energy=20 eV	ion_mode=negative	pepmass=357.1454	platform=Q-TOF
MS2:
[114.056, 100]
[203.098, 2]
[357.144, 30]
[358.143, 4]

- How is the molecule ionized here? [M-H]-
- Elemental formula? C19H22N2O5
- Determine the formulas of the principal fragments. 114.056 C5H8NO2-
- Proposed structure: c1cc(OCc2c(C)noc2C)ccc1CC(=O)N1CCCC1C(=O)O
